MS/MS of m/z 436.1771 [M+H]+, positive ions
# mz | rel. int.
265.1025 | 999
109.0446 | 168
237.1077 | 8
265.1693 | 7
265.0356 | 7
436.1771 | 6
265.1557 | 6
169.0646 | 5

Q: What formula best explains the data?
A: C23H22FN5O3
Q: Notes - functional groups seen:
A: amide; secondary amine; benzene ring; aryl fluoride
Q: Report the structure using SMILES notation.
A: Nc1nonc1C(=O)NCCNCc1c(OCc2ccccc2F)ccc2ccccc12
Q: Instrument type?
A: Orbitrap ID-X
Q: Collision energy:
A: NCE 15%
